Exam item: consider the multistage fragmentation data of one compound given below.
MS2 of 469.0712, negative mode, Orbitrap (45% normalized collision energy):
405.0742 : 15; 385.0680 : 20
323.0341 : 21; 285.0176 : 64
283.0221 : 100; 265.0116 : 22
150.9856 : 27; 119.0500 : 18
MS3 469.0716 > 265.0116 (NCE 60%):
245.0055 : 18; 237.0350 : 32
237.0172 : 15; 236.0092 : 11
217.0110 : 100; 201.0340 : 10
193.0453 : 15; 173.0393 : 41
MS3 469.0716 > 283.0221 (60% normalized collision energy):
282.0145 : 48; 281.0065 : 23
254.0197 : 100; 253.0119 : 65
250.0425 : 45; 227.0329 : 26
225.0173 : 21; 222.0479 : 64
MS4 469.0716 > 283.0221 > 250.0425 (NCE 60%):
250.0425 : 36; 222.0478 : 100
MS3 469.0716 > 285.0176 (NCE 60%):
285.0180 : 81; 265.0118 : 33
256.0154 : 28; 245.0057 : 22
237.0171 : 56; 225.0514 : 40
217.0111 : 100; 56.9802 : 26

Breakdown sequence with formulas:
C25H16F3O4S- -(C6H10F2O4)-> C19H6FS-
1. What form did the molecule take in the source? [M-H]-
2. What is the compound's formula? C25H17F3O4S
3. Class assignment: Cinnamic acids and derivatives / Cinnamic acids
4. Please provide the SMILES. CC(F)(F)c1cc(F)ccc1-c1sc2cc(O)ccc2c1Oc1ccc(C=CC(=O)O)cc1
